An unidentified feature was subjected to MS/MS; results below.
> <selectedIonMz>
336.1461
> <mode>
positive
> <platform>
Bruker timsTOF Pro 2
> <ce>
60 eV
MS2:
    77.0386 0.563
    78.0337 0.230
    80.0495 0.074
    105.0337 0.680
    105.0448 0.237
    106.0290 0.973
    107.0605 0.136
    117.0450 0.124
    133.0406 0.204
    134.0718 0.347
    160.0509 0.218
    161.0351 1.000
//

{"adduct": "[M+H]+", "formula": "C18H17N5O2", "smiles": "CC(C)n1ncc2ccc(NC(=O)c3cc(-c4ccco4)[nH]n3)cc21"}
